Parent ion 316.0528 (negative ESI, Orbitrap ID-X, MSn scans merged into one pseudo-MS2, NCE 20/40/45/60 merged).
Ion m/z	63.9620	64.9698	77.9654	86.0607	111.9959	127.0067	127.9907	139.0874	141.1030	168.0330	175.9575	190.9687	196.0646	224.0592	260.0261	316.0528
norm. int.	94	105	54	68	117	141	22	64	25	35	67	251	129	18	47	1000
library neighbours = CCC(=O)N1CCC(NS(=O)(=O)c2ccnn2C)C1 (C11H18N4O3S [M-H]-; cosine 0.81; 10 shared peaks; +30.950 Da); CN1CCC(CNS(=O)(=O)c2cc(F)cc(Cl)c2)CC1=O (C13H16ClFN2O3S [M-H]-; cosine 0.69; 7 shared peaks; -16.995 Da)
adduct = [M-H]-
neutral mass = 317.0601
formula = C12H16ClN3O3S
fragments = 190.9687 C5H4ClN2O2S-; 175.9575 C5H3ClNO2S-; 139.0874 C7H11N2O-; 111.9959 C5H3ClN-; 86.0607 C4H8NO-; 77.9654 NO2S-; 64.9698 HO2S-; 63.9620 O2S-
smiles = n1cc(Cl)cc(S(=O)(=O)NC2CCN(C(=O)CC)C2)c1
